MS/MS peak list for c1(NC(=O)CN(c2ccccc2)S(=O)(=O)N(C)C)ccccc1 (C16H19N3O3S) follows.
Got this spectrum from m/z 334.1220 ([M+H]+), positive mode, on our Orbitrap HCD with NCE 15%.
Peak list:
# high [above 30% of base peak]
106.065 [C7H8N+]; 289.066 [C14H13N2O3S+]
# mid [5-30%]
46.065 [C2H8N+]; 149.108; 213.071 [C9H13N2O2S+]; 226.112 [C14H14N2O+]; 334.124 [C16H20N3O3S+]
# low [below 5%]
225.104 [C14H13N2O+]; 231.081; 270.162
